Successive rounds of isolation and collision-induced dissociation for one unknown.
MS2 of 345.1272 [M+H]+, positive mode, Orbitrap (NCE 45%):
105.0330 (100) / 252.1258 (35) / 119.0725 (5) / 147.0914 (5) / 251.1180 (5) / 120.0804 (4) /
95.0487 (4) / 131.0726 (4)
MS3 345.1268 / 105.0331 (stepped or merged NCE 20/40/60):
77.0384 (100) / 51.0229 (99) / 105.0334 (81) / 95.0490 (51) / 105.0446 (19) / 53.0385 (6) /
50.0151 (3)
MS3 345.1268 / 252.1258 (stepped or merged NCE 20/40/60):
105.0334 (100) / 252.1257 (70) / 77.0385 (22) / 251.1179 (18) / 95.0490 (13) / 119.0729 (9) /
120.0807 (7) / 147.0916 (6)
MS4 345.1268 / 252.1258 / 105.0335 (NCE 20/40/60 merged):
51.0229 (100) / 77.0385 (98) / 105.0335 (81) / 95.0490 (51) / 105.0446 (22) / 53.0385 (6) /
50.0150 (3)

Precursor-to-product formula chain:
C18H21N2O3S+, minus C11H16N2O2S gives C7H5O+
C18H21N2O3S+, minus C2H5O2S gives C16H16N2O+, minus C9H11N2 gives C7H5O+
Provide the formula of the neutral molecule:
C18H20N2O3S
Structure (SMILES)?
CCS(=O)(=O)Nc1ccc2c(c1)CN(C(=O)c1ccccc1)CC2
